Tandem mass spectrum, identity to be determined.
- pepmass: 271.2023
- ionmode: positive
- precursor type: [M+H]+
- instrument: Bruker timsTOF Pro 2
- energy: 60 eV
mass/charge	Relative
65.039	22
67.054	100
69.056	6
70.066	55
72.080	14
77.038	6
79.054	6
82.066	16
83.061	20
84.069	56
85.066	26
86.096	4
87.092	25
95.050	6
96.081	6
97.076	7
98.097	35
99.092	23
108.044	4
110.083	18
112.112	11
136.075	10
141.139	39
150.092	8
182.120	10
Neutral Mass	270.1943
Formula	C14H26N2O3
Smiles	CCC(O)CN1CCN(C(=O)C2CCOCC2)CC1
